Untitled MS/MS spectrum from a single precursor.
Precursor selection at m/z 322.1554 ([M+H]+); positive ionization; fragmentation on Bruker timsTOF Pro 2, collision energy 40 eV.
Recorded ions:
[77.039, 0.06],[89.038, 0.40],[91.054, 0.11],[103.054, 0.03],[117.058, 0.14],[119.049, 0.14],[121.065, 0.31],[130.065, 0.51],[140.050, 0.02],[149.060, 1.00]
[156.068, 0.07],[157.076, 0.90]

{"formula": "C19H19N3O2", "smiles": "COCc1cccc(C(=O)NCc2ccccc2-n2cccn2)c1"}
